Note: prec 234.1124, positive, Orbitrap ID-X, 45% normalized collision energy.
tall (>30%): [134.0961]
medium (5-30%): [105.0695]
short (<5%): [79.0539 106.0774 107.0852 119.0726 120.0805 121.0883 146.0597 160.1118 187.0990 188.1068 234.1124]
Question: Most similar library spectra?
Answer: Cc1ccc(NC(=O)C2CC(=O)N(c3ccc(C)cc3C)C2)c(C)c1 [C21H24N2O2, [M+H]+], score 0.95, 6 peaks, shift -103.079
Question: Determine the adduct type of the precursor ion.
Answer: [M+H]+
Question: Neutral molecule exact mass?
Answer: 233.1052
Question: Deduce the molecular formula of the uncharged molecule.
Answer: C13H15NO3
Question: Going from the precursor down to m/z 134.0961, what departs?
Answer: C4H4O3
Question: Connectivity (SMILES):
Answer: Cc1cccc(N2CC(C(=O)O)CC2=O)c1C
